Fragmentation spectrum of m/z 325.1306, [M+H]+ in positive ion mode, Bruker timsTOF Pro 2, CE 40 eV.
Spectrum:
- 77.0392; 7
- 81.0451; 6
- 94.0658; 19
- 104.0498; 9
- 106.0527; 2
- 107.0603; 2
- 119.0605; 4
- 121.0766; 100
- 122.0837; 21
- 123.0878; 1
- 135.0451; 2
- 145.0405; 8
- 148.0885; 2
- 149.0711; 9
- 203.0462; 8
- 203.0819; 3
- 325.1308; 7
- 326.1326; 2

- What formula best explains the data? C17H16N4O3
- Substance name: methyl 4-(5-{5H,6H,7H,8H-imidazo[1,5-a]pyridin-7-yl}-1,2,4-oxadiazol-3-yl)benzoate
- Structure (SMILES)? COC(=O)c1ccc(-c2noc(C3CCn4cncc4C3)n2)cc1
